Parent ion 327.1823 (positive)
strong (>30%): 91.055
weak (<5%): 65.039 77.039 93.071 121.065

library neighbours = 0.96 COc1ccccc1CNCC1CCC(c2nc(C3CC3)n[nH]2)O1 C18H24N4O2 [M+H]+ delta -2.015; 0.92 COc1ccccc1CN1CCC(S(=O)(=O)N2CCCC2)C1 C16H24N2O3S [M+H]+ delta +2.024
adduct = [M+H]+
candidate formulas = C12H28Cl2N6 (-0.7 ppm), C15H23FN4O3 (-1.2 ppm), C10H24ClFN8O (+1.4 ppm), C18H22N4O2 (+2.3 ppm), C18H30OS2 (+3.7 ppm); 33 CHNOPSFCl formulas within 10 ppm
formula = C18H22N4O2
fragments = 121.065 C8H9O+, 91.055 C7H7+
groups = amide, methoxy, benzene ring, pyrrolidine
smiles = COc1ccccc1CN(C)C(=O)c1ccc(N2CCCC2)nn1
name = N-[(2-methoxyphenyl)methyl]-N-methyl-6-(pyrrolidin-1-yl)pyridazine-3-carboxamide
instrument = Bruker timsTOF Pro 2
collision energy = 60 eV
ccs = 179.6
